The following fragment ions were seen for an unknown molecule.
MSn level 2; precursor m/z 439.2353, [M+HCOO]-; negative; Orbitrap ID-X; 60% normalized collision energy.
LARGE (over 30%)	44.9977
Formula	C23H30N4O2
Smiles	Cc1cc(C)c(CNC(=O)N2CCN(C(C(N)=O)c3ccccc3)CC2)c(C)c1
